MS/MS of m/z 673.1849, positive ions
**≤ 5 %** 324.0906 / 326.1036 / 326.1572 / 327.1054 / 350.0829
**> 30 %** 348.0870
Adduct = [2M+Na]+
Formula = C15H19NO5S
Instrument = Bruker timsTOF Pro 2
Collision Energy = 20 eV
Ccs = 237.5
